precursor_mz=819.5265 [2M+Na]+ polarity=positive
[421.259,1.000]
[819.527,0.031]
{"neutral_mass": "398.2682", "formula": "C23H34N4O2", "precursor_ion": "C46H68N8NaO4+", "rdbe": "9", "instrument": "Bruker timsTOF Pro 2", "collision_energy": "stepped 20/40/60 eV", "ccs": "288.1"}
